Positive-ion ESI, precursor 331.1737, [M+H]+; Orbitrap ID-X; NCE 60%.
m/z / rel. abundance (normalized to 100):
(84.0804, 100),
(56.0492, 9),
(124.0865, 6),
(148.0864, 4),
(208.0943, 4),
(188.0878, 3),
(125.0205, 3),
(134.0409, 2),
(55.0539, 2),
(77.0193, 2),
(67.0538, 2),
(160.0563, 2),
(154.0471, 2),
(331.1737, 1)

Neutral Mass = 330.1667
Precursor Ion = C15H22F3N4O+
Formula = C15H21F3N4O
Rdbe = 6
Groups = amide, aniline nitrogen, piperidine, pyrimidine, trifluoromethyl
Name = 4,4,4-trifluoro-1-{3-[methyl(5-methylpyrimidin-2-yl)amino]piperidin-1-yl}butan-1-one
Smiles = Cc1cnc(N(C)C2CCCN(C(=O)CCC(F)(F)F)C2)nc1
